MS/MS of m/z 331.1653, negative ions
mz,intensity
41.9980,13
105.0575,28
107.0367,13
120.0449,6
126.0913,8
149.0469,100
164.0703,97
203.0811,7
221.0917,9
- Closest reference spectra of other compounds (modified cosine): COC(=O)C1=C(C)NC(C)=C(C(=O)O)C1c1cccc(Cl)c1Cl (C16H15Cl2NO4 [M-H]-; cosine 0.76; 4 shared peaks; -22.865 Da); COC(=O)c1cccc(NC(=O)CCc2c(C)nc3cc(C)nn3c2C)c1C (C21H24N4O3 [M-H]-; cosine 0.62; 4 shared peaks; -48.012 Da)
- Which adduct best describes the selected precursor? [M-H]-
- What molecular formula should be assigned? C18H24N2O4
- Assign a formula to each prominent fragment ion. 164.0703 C9H10NO2-, 149.0469 C8H7NO2-, 107.0367 C6H5NO-, 105.0575 C7H7N-, 41.9980 CNO-
- Proposed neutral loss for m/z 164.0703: C9H13NO2
- Can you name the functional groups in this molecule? ester, amide, methoxy, benzene ring
- Report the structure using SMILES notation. COC(=O)c1ccc(NC(=O)CNC(=O)C2CCCCC2)c(C)c1
- Which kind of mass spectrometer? Orbitrap ID-X
- Collision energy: NCE 60
